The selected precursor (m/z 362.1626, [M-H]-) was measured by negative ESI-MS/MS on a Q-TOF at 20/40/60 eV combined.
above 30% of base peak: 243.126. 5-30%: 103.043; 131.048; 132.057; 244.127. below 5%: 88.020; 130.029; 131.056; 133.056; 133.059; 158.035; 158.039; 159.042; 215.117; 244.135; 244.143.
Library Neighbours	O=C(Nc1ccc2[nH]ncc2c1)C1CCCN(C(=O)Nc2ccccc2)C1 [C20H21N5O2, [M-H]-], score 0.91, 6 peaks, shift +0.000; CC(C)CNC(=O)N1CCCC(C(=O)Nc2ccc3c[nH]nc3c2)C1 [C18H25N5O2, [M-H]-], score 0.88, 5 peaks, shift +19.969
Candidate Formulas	C20H21N5O2 (+1.0 ppm), C11H27ClFN5O5 (+3.9 ppm), C15H27FN3O4P (-6.7 ppm); 56 CHNOPSFCl formulas within 10 ppm
Formula	C20H21N5O2
Smiles	c1c(NC(=O)C2CCN(C(=O)Nc3ccccc3)CC2)ccc2[nH]ncc12
